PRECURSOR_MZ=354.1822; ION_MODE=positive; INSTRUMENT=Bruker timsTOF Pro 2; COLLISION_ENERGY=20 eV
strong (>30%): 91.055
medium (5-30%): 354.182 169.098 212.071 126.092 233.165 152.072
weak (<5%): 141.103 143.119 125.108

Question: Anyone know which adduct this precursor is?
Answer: [M+H]+
Question: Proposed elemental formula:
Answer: C20H23N3O3
Question: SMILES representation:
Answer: NC(=O)CC1CCN(C(=O)c2ccc(OCc3ccccc3)nc2)CC1
